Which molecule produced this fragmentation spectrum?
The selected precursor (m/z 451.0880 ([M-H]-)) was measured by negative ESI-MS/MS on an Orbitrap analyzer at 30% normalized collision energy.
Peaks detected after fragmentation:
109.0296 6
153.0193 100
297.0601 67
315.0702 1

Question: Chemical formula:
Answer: C20H20O12
Question: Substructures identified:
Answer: ester, phenol, alcohol, glycoside, benzene ring
Question: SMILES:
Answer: O=C(OCC1OC(OC(=O)c2ccc(O)c(O)c2)C(O)C(O)C1O)c1ccc(O)c(O)c1
Question: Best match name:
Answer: [(2R,3S,4S,5R,6S)-6-(3,4-dihydroxybenzoyl)oxy-3,4,5-trihydroxyoxan-2-yl]methyl 3,4-dihydroxybenzoate
